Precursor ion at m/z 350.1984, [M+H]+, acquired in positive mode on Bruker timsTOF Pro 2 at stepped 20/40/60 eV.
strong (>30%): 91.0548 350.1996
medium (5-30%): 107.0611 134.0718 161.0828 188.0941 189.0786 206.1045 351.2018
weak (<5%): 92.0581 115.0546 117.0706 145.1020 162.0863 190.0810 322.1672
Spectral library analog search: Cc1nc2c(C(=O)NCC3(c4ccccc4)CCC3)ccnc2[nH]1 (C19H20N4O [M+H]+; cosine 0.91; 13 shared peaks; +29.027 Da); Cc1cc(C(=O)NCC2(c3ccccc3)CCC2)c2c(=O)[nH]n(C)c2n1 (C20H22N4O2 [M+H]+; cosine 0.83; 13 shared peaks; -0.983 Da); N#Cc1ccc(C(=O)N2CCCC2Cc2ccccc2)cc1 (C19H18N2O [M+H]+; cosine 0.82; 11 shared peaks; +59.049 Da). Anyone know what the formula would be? C20H23N5O. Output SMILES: Cc1cc(C)n2nc(CC(=O)NCC3(c4ccccc4)CCC3)nc2n1.
